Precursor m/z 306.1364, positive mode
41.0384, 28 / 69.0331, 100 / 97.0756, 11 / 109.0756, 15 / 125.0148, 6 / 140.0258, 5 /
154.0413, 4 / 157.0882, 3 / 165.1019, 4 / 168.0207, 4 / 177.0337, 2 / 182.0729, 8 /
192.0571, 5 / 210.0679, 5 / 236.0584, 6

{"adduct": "[M+H]+", "neutral_mass": "305.1295", "candidate_formulas": "C14H16FN5O2 (+1.1 ppm), C16H20ClN3O (-1.2 ppm), C11H20ClF4N3 (+3.1 ppm); 14 CHNOPSFCl formulas within 5 ppm", "formula": "C16H20ClN3O", "precursor_ion": "C16H21ClN3O+", "groups": "amide; benzene ring; pyrazole; aryl chloride", "smiles": "Cc1cc(C)n(CC(C)C(=O)Nc2cc(Cl)ccc2C)n1", "name": "N-(5-chloro-2-methylphenyl)-3-(3,5-dimethyl-1H-pyrazol-1-yl)-2-methylpropanamide", "instrument": "Orbitrap ID-X", "collision_energy": "NCE 60"}
